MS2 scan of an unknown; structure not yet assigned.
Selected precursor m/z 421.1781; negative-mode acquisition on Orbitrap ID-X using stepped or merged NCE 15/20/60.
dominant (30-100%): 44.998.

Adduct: [M+HCOO]-
Assigned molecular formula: C20H25FN2O4
What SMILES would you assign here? O=C(C1CC(=O)N(c2ccc(F)cc2)C1)N1CCOCC2(CCOCC2)C1
